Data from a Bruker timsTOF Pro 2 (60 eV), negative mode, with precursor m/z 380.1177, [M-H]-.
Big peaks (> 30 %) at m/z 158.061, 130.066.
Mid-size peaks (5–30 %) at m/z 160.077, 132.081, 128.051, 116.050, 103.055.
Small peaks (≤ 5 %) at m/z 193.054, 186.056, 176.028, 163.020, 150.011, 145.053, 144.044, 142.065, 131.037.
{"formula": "C21H20ClN3O2", "smiles": "c1(Cl)ccc2c(CCNC(=O)C3CC(=O)N(C)c4ccccc43)c[nH]c2c1"}
